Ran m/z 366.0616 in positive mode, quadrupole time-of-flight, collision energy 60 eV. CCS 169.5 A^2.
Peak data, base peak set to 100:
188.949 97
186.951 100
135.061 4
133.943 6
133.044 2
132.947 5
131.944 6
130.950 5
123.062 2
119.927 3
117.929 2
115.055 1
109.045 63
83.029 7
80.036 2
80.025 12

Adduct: [M+H]+
Formula: C16H17BrFN3O
Groups: amide, benzene ring, pyrazole, aryl fluoride, aryl bromide
Smiles: Cc1n[nH]c(C(=O)NC2(Cc3cccc(F)c3)CCC2)c1Br
